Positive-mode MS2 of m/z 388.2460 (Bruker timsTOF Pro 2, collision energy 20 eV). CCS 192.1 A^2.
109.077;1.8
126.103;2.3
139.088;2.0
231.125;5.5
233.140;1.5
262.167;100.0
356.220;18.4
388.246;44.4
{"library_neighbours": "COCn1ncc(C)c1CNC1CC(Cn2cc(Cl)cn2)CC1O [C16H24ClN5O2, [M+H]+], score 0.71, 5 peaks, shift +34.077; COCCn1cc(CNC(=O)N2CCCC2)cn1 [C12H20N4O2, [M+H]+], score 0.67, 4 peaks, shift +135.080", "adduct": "[M+H]+", "formula": "C19H29N7O2", "precursor_ion": "C19H30N7O2+", "rdbe": "9", "smiles": "CNC(=O)c1nc(C)c(C)c(N2CCC(NCc3c(C)cnn3COC)C2)n1"}
